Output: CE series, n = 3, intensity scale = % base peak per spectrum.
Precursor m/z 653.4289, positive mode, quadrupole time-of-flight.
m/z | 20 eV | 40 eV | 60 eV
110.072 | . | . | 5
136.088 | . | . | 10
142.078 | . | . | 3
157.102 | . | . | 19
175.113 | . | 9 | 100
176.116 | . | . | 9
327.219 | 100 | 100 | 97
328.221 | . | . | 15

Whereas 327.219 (C19H27N4O+) is the most intense fragment under gentle conditions, 175.113 (C12H15O+) prevails under harsh ones.
Question: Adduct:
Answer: [2M+H]+
Question: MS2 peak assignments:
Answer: 327.219 C19H27N4O+, 175.113 C12H15O+, 157.102 C12H13+, 136.088 C7H10N3+
Question: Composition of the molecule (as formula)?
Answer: C19H26N4O
Question: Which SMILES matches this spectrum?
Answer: n1nc(C(C)NC(=O)c2ccccc2CC(C)(C)C)n2c1CCC2
